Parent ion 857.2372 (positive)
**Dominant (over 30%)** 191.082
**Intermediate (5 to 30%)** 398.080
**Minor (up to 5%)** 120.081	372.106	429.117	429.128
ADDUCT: [2M+H]+
FORMULA: C20H20N4O5S
FRAGMENTS: 120.081 C8H10N+
SMILES: N(C)C(=O)NC(=O)C(Sc1nnc(-c2cc(OC)cc(OC)c2)o1)c1ccccc1
INSTRUMENT: Bruker timsTOF Pro 2
COLLISION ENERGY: 40 eV
CCS: 285.7
